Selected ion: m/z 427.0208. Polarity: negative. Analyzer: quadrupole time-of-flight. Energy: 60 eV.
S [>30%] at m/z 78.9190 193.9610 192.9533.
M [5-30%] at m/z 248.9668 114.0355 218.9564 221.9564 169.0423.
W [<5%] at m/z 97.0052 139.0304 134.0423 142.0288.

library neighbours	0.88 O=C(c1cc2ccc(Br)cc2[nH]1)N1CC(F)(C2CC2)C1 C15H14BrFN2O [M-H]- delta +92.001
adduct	[M-H]-
neutral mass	428.0284
formula	C19H14BrFN4O2
precursor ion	C19H13BrFN4O2-
diagnostic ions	78.9190 = bromide
rdbe	14
groups	amide, benzene ring, indole, aryl fluoride, aryl bromide
smiles	O=C(NCc1nc(Cc2ccccc2F)no1)c1cc2cc(Br)ccc2[nH]1
